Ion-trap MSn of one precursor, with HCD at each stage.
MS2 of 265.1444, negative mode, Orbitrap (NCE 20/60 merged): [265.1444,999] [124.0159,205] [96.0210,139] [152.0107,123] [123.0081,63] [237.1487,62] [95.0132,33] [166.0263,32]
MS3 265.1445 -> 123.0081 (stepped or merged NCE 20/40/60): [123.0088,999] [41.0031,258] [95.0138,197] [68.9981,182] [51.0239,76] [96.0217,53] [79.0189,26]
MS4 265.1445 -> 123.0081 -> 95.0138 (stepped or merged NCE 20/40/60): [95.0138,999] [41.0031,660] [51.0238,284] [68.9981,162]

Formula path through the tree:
C15H21O4- -(C9H18O)-> C6H3O3- -(CO)-> C5H3O2-
1. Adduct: [M-H]-
2. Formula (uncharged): C15H22O4
3. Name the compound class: Organooxygen compounds
4. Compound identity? Homoembelin
5. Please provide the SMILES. CCCCCCCCCC1=C(O)C(=O)C=C(O)C1=O
